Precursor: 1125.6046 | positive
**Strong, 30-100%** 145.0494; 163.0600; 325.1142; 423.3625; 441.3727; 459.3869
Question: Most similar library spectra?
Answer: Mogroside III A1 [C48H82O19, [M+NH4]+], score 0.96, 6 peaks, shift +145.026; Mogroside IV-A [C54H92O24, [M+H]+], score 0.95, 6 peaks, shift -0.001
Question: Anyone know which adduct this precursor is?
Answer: [M+H]+
Question: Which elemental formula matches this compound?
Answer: C54H92O24
Question: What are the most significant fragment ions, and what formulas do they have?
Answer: 325.1142 C12H21O10+, 163.0600 C6H11O5+, 145.0494 C6H9O4+
Question: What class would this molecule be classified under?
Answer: Steroidal glycosides
Question: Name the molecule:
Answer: Mogroside IV
Question: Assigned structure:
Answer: CC(CCC(OC1OC(CO)C(O)C(O)C1OC1OC(CO)C(O)C(O)C1O)C(C)(C)O)C1CCC2(C)C3CC=C4C(CCC(OC5OC(COC6OC(CO)C(O)C(O)C6O)C(O)C(O)C5O)C4(C)C)C3(C)C(O)CC12C
Question: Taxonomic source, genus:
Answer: Siraitia
Question: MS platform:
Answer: Orbitrap ID-X
Question: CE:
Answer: NCE 15
